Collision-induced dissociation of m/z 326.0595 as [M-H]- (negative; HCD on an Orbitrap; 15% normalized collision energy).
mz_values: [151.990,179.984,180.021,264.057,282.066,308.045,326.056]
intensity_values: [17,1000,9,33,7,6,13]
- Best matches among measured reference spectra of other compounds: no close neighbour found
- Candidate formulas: C18H14ClNO3 (+1.7 ppm), C15H15ClFNO4 (-1.8 ppm), C17H14NO4P (+2.2 ppm), C16H13N3O3S (-3.0 ppm), C10H12F3N3O6 (-3.2 ppm); 38 CHNOPSFCl formulas within 5 ppm
- Best-fit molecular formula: C18H14ClNO3
- SMILES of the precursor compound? O=C1c2ccccc2CCC1C1(O)C(=O)Nc2ccc(Cl)cc21
